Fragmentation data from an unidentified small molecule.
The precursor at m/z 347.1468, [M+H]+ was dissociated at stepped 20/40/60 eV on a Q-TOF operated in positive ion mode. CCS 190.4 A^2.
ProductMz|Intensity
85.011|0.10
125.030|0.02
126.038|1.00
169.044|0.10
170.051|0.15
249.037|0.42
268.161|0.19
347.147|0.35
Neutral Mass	346.1385
Precursor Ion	C15H27N2O3S2+
Fragments	268.161 C14H24N2OS+; 249.037 C8H13N2O3S2+; 170.051 C7H10N2OS+; 169.044 C7H9N2OS+; 126.038 C6H8NS+
Formula	C15H26N2O3S2
Rdbe	4
Groups	amide; thiazole
Smiles	CCC(CC)(CC)NC(=O)Cc1sc(CS(C)(=O)=O)nc1C
